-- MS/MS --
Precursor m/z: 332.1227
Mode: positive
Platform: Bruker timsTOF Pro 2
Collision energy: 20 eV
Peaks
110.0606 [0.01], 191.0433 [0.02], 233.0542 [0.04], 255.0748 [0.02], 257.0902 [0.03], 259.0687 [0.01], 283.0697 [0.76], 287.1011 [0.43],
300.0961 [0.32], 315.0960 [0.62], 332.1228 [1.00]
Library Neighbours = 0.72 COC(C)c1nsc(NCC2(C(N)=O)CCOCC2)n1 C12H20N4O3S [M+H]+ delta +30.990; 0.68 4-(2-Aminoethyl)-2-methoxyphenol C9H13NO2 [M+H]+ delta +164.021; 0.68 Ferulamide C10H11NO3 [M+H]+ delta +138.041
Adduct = [M+H]+
Candidate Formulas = C11H17F4N3O4 (-0.3 ppm), C14H16F3N3O3 (+3.2 ppm), C10H15F2N9S (+4.5 ppm), C10H23Cl2N5O3 (-7.2 ppm), C14H22ClN3O2S (+10.0 ppm); 58 CHNOPSFCl formulas within 10 ppm
Formula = C14H16F3N3O3
Groups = ester; amide; methoxy; pyridine; piperidine; trifluoromethyl
Smiles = COC(=O)c1ccc(C(F)(F)F)nc1N1CCCC(C(N)=O)C1
